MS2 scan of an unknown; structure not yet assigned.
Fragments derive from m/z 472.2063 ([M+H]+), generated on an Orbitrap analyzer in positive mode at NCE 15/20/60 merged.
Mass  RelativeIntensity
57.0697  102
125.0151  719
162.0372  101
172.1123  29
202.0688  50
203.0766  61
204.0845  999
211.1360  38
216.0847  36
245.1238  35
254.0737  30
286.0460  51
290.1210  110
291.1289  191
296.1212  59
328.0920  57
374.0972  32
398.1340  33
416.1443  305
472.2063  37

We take [M+H]+, so the intact neutral weighs 472.2063 - 1.0073 = 471.1990 Da.
98 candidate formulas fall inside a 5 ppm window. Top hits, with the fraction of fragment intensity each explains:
C17H26FN9O6 0.0 ppm, 97%
C25H30FN3O3S -0.4 ppm, 100%
C16H32F2N7O3PS -0.6 ppm, 96%
C26H34NO3PS -1.4 ppm, 100%
C27H34ClNO2S -1.8 ppm, 100%
NOTE: C27H34ClNO2S and C25H30FN3O3S tie on coverage -> reporting C27H34ClNO2S (-1.8 ppm, RDBE 11)
MS2 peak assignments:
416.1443 C23H27ClNO2S+, loss of butene (C4H8)
328.0920 C19H19ClNS+, loss of C8H16O2
296.1212 C19H19ClN+, loss of C8H16O2S
291.1289 C16H21NO2S+, loss of C11H14Cl
290.1210 C16H20NO2S+, loss of C11H15Cl
245.1238 C15H19NS+, loss of C12H16ClO2
211.1360 C15H17N+, loss of C12H18ClO2S
125.0151 C7H6Cl+, loss of C20H29NO2S; chlorobenzyl
57.0697 C4H9+, loss of C23H26ClNO2S; butyl cation
Substructures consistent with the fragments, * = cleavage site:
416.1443 *Sc1c(CC(C)(C)C(=O)O)n(Cc2ccc(Cl)cc2)c2ccc(C(C)C)cc12
296.1212 *Cc1c(*)c2cc(C(C)C)ccc2n1Cc1ccc(Cl)cc1
291.1289 *Sc1c(CC(C)(C)C(=O)O)n(*)c2ccc(C(C)C)cc12
290.1210 *Sc1c(CC(C)(C)C(=O)O)n(*)c2ccc(C(C)C)cc12
Superclass/class: Organoheterocyclic compounds > Indoles and derivatives > N-alkylindoles
With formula C27H34ClNO2S, the structure that explains the spectrum is CC(C)c1ccc2c(c1)c(SC(C)(C)C)c(CC(C)(C)C(=O)O)n2Cc1ccc(Cl)cc1.
